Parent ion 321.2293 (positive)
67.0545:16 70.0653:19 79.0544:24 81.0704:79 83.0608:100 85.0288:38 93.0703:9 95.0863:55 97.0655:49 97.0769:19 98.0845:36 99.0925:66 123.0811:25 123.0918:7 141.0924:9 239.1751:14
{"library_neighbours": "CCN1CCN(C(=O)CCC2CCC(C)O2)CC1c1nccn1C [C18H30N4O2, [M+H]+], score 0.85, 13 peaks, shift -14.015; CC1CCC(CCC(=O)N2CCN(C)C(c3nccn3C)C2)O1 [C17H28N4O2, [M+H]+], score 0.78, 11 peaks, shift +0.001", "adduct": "[M+H]+", "formula": "C17H28N4O2", "fragments": "99.0925 C5H11N2+; 97.0655 C6H9O+; 95.0863 C7H11+; 83.0608 C4H7N2+; 81.0704 C6H9+", "rdbe": "6", "smiles": "CN1CCN(C(=O)CCC2CCCCO2)CC1c1nccn1C", "instrument": "Bruker timsTOF Pro 2", "collision_energy": "60 eV", "ccs": "171.5"}
